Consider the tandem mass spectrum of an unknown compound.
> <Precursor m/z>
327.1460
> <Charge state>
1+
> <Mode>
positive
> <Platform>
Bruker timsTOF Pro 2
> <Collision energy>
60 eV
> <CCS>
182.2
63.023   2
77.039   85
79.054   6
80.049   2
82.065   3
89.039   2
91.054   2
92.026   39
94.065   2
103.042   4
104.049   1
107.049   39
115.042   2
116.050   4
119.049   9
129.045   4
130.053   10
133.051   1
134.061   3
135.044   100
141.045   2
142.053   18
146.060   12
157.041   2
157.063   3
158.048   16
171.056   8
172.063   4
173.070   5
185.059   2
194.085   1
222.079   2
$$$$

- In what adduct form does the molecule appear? [M+H]+
- What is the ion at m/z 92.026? C4H2N3+
- Which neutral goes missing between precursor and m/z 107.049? C10H12N4O2
- Indicative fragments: 77.039 = phenyl
- Empirical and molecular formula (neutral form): C17H18N4O3
- Structure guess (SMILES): COc1ccc(-c2nc(C#N)c(N3CCC(C(N)=O)CC3)o2)cc1
